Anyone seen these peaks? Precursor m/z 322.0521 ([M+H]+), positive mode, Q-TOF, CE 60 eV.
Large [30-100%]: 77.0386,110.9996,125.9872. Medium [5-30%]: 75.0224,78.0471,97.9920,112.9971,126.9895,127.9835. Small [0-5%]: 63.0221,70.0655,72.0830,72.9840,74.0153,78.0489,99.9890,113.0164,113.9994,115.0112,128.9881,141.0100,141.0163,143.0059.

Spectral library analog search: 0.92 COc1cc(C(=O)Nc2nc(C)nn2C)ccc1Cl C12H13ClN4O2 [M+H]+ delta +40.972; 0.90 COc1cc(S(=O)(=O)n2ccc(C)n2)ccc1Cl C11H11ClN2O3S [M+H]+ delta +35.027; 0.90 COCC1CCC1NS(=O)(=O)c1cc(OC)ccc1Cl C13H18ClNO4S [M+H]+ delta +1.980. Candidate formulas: C11H5F6N5 (-0.3 ppm), C12H16ClNO5S (+3.3 ppm), C11H16NO6PS (+3.8 ppm), C15H12FNO4S (-7.1 ppm), C12H17FNO2PS2 (+8.1 ppm); 78 CHNOPSFCl formulas within 10 ppm. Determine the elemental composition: C12H16ClNO5S. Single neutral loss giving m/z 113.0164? C6H11NO5S. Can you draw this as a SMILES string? CCCN(CC(=O)O)S(=O)(=O)c1cc(OC)ccc1Cl.
